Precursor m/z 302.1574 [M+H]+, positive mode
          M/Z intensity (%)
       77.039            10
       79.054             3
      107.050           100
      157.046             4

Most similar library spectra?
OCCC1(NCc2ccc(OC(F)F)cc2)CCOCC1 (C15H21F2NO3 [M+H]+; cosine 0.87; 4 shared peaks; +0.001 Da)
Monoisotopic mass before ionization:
301.1489
Assigned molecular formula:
C15H21F2NO3
Which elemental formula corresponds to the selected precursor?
C15H22F2NO3+
Any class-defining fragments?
107.050 = hydroxybenzyl, 77.039 = phenyl
Structure, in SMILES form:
CN(Cc1ccc(OC(F)F)cc1)C1(CO)CCOCC1
Assigned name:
[4-({[4-(difluoromethoxy)phenyl]methyl}(methyl)amino)oxan-4-yl]methanol
Instrument:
Bruker timsTOF Pro 2
Collision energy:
60 eV
CCS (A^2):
169.3
